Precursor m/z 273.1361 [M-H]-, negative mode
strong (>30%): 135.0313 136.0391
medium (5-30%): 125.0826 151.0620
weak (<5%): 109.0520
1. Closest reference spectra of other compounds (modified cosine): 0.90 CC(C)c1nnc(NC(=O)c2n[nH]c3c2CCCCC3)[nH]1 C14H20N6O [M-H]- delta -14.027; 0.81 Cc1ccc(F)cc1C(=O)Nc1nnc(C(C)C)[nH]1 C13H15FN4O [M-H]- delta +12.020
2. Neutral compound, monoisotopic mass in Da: 274.1430
3. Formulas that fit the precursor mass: C14H18N4O2 (+1.5 ppm), C11H22ClF3N2 (+3.7 ppm), C9H18F4N4O (+6.2 ppm), C8H20F2N4O4 (-6.9 ppm); 12 CHNOPSFCl formulas within 10 ppm
4. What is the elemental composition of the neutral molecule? C14H18N4O2
5. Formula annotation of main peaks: 151.0620 C6H7N4O-; 135.0313 C5H3N4O-; 125.0826 C5H9N4-
6. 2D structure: COC(C(=O)Nc1nnc(C(C)C)[nH]1)c1ccccc1
7. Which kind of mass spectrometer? Bruker timsTOF Pro 2
8. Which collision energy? 60 eV
9. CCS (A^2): 171.2
